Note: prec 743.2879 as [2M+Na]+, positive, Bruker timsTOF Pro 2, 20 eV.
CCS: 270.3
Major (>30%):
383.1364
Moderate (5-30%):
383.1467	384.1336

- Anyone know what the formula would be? C19H21FN2O4
